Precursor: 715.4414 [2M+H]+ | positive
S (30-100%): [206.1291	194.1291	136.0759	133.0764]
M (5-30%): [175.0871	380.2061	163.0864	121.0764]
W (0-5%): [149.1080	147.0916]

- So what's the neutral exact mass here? 357.2165
- Identify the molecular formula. C19H27N5O2
- What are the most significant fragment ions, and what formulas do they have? 206.1291 C11H16N3O+, 194.1291 C10H16N3O+, 175.0871 C10H11N2O+, 136.0759 C8H10NO+, 133.0764 C8H9N2+
- What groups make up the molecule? amide; lactam; pyrazole
- Molecular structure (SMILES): CC(C)c1[nH]ccc1C(=O)NCC1CCC(=O)N(C)C1c1cnn(C)c1
- Instrument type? Bruker timsTOF Pro 2
- Collision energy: 60 eV
- Collision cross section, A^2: 275.7
